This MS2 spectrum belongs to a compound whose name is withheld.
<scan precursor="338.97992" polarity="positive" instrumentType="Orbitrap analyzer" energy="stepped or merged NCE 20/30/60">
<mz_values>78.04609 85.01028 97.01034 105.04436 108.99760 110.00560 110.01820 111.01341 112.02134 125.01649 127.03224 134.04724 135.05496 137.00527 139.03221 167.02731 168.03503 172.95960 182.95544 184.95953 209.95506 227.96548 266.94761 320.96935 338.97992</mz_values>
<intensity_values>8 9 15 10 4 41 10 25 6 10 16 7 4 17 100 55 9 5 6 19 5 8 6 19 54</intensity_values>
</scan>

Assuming [M+H]+, what neutral mass results? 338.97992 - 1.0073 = 337.9726 Da.
Elemental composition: C13H11BrN2O2S, +0.5 ppm, RDBE 9.
Peak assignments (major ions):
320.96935 C13H10BrN2OS+, loss of water (H2O)
184.95953 C7H6BrO+, loss of C6H6N2OS
167.02731 C7H7N2OS+, loss of C6H5BrO
139.03221 C6H7N2S+, loss of C7H5BrO2
127.03224 C5H7N2S+, loss of C8H5BrO2
111.01341 C5H5NS+, loss of C8H7BrNO2
110.00560 C5H4NS+, loss of C8H8BrNO2
Explained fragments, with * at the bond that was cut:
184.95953 *COc1cccc(Br)c1
167.02731 *CC(=O)NN=Cc1cccs1
127.03224 *NN=Cc1cccs1
111.01341 *N=Cc1cccs1
Structure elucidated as O=C(COc1cccc(Br)c1)NN=Cc1cccs1; its formula is C13H11BrN2O2S.
